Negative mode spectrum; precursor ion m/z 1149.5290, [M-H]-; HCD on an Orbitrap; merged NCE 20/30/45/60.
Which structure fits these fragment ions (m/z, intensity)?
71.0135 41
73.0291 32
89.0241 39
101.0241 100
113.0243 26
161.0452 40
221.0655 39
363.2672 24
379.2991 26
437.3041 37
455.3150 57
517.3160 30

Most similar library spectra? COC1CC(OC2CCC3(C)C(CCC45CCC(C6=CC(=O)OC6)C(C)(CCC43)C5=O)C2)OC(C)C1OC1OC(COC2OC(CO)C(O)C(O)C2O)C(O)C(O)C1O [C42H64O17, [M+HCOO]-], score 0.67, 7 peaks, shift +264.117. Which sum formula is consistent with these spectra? C54H86O26. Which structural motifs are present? carboxylic acid, ester, alcohol, glycoside. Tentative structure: CC1OC(OC2C(CO)OC(OCC3OC(OC(=O)C45CCC6(C)C(=CCC7C8(C)CC(O)C(O)C(C)(C(=O)O)C8CCC76C)C4CC(C)(C)CC5O)C(OC4OC(CO)C(O)C(O)C4O)C(O)C3O)C(O)C2O)C(O)C(O)C1O.
